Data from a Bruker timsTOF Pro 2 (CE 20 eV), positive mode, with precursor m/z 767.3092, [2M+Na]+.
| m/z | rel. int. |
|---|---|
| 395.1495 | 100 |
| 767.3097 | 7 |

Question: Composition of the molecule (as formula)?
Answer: C19H21FN4O3
Question: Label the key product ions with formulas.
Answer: 395.1495 C19H21FN4NaO3+
